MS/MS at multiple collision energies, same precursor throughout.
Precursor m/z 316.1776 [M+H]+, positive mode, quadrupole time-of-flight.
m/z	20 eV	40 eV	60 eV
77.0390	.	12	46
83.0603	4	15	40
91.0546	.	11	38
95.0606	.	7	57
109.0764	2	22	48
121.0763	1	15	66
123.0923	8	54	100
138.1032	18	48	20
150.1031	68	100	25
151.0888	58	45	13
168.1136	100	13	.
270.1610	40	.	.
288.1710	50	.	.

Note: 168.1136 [C8H14N3O+] is the top peak at low CE, replaced by 123.0923 [C7H11N2+] once the energy is high.
FRAGMENTS	288.1710 C16H22N3O2+; 270.1610 C16H20N3O+; 168.1136 C8H14N3O+; 151.0888 C8H11N2O+; 150.1031 C8H12N3+; 138.1032 C7H12N3+; 123.0923 C7H11N2+; 121.0763 C7H9N2+
FORMULA	C16H21N5O2
SMILES	C1COC(c2nccn2C)C1NC(=O)CCC1(CCC#C)N=N1
